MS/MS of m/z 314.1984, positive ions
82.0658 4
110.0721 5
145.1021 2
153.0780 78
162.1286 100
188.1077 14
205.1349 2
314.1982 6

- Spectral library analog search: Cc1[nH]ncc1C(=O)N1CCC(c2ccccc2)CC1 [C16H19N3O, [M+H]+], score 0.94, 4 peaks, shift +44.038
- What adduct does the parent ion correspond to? [M+H]+
- Top-ranked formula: C17H23N5O
- how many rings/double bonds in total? 9
- Annotated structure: CCc1ccc2c(c1)CCN(C(=O)NCc1cn(CC)nn1)C2
- Name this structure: 6-ethyl-N-[(1-ethyl-1H-1,2,3-triazol-4-yl)methyl]-1,2,3,4-tetrahydroisoquinoline-2-carboxamide
- MS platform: Bruker timsTOF Pro 2
- Which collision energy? 20 eV
- Collision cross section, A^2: 183.4
